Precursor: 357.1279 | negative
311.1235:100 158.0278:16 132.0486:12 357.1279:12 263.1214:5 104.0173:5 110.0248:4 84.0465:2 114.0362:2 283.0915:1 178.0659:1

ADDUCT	[M+HCOO]-
CANDIDATE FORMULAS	C18H20N2OS (+0.2 ppm), C15H21FN2O2S (-3.5 ppm), C16H25O2PS (-5.1 ppm), C11H17FN8S (+5.1 ppm); 41 CHNOPSFCl formulas within 10 ppm
FORMULA	C15H21FN2O2S
FRAGMENTS	311.1235 C15H20FN2O2S-, 158.0278 C6H8NO2S-, 132.0486 C5H10NOS-
SMILES	O=C(NCCCc1cccc(F)c1)NCC1(O)CCSC1
NAME	1-[3-(3-fluorophenyl)propyl]-3-[(3-hydroxythiolan-3-yl)methyl]urea
INSTRUMENT	Bruker timsTOF Pro 2
COLLISION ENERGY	stepped 20/40/60 eV
CCS	186.0
